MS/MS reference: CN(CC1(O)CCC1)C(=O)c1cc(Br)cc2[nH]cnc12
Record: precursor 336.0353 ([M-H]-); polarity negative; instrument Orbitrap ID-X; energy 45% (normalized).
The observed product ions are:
Mass;rel. int.
107.061;100
265.994;49
78.918;48
41.998;31
194.956;13
193.948;11
251.978;9
308.005;8
44.998;6
238.946;6
236.967;6
